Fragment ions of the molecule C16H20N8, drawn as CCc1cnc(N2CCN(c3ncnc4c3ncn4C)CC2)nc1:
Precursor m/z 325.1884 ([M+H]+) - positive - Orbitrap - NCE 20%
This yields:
MID-SIZE PEAKS [5 to 30%]: 150.1023 [C8H12N3+]	176.0929 [C8H10N5+] | BIG PEAKS [over 30%]: 325.1883 [C16H21N8+]
